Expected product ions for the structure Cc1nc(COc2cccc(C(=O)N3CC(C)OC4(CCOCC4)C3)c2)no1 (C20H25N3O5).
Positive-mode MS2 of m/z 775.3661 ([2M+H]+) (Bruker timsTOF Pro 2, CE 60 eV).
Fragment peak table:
m/z, abundance, label
388.187, 73, C20H26N3O5+
370.177, 9, C20H24N3O4+
292.130, 12, C14H18N3O4+
274.121, 3, 
218.059, 3, 
217.061, 100, C11H9N2O3+
154.123, 18, C9H16NO+
97.065, 5, C6H9O+
